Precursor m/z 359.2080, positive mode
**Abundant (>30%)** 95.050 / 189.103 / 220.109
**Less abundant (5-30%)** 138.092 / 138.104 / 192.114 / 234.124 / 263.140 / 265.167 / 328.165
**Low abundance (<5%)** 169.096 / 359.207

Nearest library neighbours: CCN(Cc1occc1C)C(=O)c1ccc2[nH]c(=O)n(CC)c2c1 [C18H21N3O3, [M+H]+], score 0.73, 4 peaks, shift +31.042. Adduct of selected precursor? [M+H]+. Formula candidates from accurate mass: C19H26N4O3 (+0.7 ppm), C12H23FN10O2 (+5.0 ppm), C11H31ClN8OS (-6.4 ppm), C16H30N4O3S (-8.8 ppm); 44 CHNOPSFCl formulas within 10 ppm. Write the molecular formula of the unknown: C19H26N4O3. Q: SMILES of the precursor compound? c1(CN(CC)C(=O)C2CC(=O)N(C)C2c2cnn(C)c2C)occc1C. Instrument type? Bruker timsTOF Pro 2. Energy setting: 20 eV. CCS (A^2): 210.9.
